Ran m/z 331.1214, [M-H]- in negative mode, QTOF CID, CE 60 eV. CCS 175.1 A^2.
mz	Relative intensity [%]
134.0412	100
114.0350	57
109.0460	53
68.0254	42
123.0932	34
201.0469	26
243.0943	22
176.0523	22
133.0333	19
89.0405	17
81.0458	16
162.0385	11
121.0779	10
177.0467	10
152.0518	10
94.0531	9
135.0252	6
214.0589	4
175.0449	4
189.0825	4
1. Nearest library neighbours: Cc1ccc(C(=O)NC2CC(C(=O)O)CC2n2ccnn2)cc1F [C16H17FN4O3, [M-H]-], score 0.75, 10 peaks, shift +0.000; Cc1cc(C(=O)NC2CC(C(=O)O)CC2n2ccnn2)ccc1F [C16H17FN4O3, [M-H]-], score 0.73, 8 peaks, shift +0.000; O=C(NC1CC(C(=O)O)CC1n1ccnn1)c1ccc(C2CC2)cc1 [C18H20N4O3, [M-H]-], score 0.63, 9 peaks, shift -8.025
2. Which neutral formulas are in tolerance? C16H17FN4O3 (+0.6 ppm), C13H23F3O4S (+5.3 ppm), C11H20N6O4S (+6.0 ppm); 65 CHNOPSFCl formulas within 10 ppm
3. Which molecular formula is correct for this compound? C16H17FN4O3
4. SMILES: Cc1cc(F)ccc1C(=O)NC1CC(C(=O)O)CC1n1ccnn1
5. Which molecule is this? (3R,4S)-3-(4-fluoro-2-methylbenzamido)-4-(1H-1,2,3-triazol-1-yl)cyclopentane-1-carboxylic acid
